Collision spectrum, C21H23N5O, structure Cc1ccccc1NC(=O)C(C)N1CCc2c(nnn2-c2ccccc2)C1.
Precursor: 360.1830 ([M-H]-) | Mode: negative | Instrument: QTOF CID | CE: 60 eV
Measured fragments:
92.051 999
106.066 555
116.051 390
129.058 167
140.050 110
142.066 410
144.082 105
154.056 66
156.071 104
169.078 172
171.094 177
181.076 73
Collision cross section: 190.2
